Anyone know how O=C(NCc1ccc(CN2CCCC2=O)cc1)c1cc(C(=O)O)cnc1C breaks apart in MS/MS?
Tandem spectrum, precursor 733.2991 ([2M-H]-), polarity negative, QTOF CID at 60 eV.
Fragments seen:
Peak m/z  Height  ion
84.045  13  C4H6NO-
92.053  5
135.056  4  C7H7N2O-
229.098  3  C13H13N2O2-
237.104  44  C15H13N2O-
322.157  100  C19H20N3O2-
366.147  9  C20H20N3O4-
CCS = 261.5
